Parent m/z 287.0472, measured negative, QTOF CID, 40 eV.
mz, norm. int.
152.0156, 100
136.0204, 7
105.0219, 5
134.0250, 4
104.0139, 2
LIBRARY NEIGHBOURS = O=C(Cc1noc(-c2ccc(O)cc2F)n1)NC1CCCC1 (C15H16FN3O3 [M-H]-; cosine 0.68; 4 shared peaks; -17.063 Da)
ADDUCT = [M-H]-
CANDIDATE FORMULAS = C14H9FN2O4 (-0.6 ppm), C10H18Cl2O5 (+4.7 ppm), C14H12N2O3S (-8.3 ppm), C6H14ClFN6O2S (-9.3 ppm); 55 CHNOPSFCl formulas within 10 ppm
FORMULA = C14H9FN2O4
NAME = N-(5-fluoro-2-hydroxyphenyl)-5-(furan-2-yl)-1,3-oxazole-4-carboxamide
SMILES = c1cc(F)cc(NC(=O)c2ncoc2-c2ccco2)c1O
